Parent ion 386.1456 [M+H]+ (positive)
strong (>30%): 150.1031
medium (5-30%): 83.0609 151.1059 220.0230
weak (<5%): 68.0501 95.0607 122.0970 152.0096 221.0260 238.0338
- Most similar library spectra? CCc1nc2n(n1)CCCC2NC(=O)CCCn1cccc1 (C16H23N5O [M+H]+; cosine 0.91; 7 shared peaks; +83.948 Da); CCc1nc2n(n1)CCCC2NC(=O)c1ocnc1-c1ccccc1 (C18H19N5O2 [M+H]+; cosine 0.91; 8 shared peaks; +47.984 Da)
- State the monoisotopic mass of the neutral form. 385.1373
- Provide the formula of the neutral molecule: C19H20FN5OS
- Annotate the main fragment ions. 220.0230 C11H7FNOS+; 150.1031 C8H12N3+; 68.0501 C4H6N+
- Canonical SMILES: CCc1nc2n(n1)CCCC2NC(=O)c1csc(Cc2cccc(F)c2)n1
- Instrument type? Bruker timsTOF Pro 2
- Which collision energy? 40 eV
- Collision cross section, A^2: 196.8
